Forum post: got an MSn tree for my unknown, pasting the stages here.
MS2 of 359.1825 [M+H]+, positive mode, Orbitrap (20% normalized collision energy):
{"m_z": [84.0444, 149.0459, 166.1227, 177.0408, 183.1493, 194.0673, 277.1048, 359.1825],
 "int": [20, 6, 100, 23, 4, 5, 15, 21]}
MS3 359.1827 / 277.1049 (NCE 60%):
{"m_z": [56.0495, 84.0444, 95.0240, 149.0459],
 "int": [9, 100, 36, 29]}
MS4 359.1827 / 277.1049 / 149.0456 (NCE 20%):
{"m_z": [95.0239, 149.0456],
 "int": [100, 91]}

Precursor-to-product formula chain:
C17H23N6O3+, minus C6H10 gives C11H13N6O3+, minus C5H8N2O2 gives C6H5N4O+
{"formula": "C17H22N6O3", "smiles": "O=C(Cn1ncn2nccc2c1=O)NC1CC(=O)N(C2CCCCC2)C1"}
